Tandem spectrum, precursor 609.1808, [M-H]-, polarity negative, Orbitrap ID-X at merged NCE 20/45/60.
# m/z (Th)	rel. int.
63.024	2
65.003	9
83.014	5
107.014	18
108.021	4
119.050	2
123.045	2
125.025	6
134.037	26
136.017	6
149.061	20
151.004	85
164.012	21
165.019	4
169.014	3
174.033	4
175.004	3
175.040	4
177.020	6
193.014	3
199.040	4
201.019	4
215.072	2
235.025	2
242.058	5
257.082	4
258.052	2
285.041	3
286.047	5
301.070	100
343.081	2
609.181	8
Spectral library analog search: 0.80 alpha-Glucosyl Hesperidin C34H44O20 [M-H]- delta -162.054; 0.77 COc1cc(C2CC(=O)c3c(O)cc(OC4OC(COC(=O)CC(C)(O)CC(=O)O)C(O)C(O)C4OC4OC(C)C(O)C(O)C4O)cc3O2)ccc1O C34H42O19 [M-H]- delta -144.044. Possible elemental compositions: C15H37Cl2FN8O12 (-1.8 ppm), C28H34O15 (-2.8 ppm), C22H39Cl2F2N4O7P (-3.4 ppm); 449 CHNOPSFCl formulas within 5 ppm. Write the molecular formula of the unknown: C28H34O15. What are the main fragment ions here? 301.070 C16H13O6-, 151.004 C7H3O4-, 134.037 C8H6O2-. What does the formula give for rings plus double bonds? 12. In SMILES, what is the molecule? COc1cc(C2CC(=O)c3c(O)cc(OC4OC(CO)C(O)C(O)C4OC4OC(C)C(O)C(O)C4O)cc3O2)ccc1O.
